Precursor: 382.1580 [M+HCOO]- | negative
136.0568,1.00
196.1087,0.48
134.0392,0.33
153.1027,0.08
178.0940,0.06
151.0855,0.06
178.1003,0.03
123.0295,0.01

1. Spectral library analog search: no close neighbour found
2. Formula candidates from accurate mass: C17H21F2N3O2 (-1.1 ppm), C18H25FNO2P (-2.7 ppm), C12H21F6N3O (+2.7 ppm); 37 CHNOPSFCl formulas within 10 ppm
3. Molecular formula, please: C17H21F2N3O2
4. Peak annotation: 196.1087 C9H14N3O2-; 153.1027 C8H13N2O-; 136.0568 C8H7FN-; 134.0392 C8H5FN-
5. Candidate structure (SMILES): c1c(F)ccc(CCNC(=O)NCC2CC(=O)N(C3CC3)C2)c1F
6. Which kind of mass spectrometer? Bruker timsTOF Pro 2
7. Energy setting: 40 eV
8. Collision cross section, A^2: 188.5
